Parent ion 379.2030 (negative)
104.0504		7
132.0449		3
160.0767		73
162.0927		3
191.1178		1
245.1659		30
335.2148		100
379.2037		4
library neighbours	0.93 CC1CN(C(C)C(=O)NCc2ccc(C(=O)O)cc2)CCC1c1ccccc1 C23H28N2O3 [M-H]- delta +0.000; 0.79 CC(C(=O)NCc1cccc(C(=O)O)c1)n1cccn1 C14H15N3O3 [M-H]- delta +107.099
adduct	[M-H]-
formula	C23H28N2O3
neutral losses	CO2 (carbon dioxide) to 335.2148
smiles	CC(C(=O)NCc1ccc(C(=O)O)cc1)N1CCCC(C)(c2ccccc2)C1
instrument	Bruker timsTOF Pro 2
collision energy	40 eV
ccs	196.6
